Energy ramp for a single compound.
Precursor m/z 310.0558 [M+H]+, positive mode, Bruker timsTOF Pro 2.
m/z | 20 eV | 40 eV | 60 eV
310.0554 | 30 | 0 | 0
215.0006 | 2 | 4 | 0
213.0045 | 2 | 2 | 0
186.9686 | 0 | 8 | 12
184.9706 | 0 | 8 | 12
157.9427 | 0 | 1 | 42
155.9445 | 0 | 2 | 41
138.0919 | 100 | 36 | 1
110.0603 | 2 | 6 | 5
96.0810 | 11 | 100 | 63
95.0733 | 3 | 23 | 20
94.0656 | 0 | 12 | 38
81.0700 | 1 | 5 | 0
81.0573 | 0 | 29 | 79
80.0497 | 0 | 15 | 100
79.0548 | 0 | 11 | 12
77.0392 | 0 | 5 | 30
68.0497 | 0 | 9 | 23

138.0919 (C8H12NO+) rules the low-energy spectrum, and 80.0497 (C5H6N+) rules the high-energy one.
Main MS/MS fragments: 184.9706 C6H6BrN2+; 155.9445 C5H3BrN+; 138.0919 C8H12NO+; 96.0810 C6H10N+; 95.0733 C6H9N+; 94.0656 C6H8N+; 81.0573 C5H7N+; 80.0497 C5H6N+. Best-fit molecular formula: C13H16BrN3O. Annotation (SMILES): c1cc(Br)cnc1NCC(C)c1c(C)noc1C.
